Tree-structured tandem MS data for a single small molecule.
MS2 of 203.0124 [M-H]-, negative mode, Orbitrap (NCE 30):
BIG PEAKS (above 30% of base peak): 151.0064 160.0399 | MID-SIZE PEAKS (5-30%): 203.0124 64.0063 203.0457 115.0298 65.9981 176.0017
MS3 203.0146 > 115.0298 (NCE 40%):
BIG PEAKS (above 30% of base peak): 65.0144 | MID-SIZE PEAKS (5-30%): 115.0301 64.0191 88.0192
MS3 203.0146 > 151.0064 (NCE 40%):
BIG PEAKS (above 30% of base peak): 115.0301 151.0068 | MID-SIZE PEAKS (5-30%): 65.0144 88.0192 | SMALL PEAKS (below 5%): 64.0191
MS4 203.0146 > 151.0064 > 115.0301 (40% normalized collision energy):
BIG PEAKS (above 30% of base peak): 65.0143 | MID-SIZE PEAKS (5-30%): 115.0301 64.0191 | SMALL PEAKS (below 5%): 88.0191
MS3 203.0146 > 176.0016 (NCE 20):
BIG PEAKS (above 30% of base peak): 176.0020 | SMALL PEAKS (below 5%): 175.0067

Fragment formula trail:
C9H4ClN4- -(C2HClN2)-> C7H3N2-
C9H4ClN4- -(C2N2)-> C7H4ClN2- -(ClH)-> C7H3N2-
C9H4ClN4- -(CHN)-> C8H3ClN3-
What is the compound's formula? C9H5ClN4
Which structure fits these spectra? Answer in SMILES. N#CC(C#N)=NNc1cccc(Cl)c1
What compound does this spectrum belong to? cccp
